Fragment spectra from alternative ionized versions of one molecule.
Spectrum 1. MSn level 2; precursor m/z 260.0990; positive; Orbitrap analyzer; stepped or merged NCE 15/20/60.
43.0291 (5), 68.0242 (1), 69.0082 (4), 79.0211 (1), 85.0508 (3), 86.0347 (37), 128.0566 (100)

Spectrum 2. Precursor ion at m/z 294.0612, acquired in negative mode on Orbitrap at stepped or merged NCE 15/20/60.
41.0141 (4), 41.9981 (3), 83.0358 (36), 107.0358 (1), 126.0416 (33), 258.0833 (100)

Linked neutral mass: 259.0917 from 260.0990 as [M+H]+, 259.0918 from 294.0612 as [M+Cl]-
Formula	C8H13N5O5
Fragments	from the [M+H]+ precursor, 128.0566 C3H6N5O+
Smiles	Nc1nc(N)n(C2OC(CO)C(O)C2O)c(=O)n1
Name	6-Amino-5-azacytidine
